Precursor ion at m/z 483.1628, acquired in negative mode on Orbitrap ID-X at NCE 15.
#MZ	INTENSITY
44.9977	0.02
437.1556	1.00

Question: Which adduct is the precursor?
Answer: [M+HCOO]-
Question: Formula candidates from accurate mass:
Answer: C21H30N2O4S2 (-0.2 ppm), C22H29ClFN2O2P (+1.5 ppm), C13H27Cl2F3N8O (+2.1 ppm), C17H31Cl2F3N2O3 (-4.1 ppm), C12H29F2N6O5PS (+4.6 ppm); 113 CHNOPSFCl formulas within 5 ppm
Question: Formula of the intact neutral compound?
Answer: C21H30N2O4S2
Question: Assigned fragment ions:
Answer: 437.1556 C21H29N2O4S2-
Question: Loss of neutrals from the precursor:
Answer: CH2O2 (formic acid from the adduct) to 437.1556
Question: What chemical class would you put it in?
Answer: Biphenyls and derivatives
Question: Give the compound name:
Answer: Mibampator
Question: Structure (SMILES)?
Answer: CC(CNS(=O)(=O)C(C)C)c1ccc(-c2ccc(CCNS(C)(=O)=O)cc2)cc1
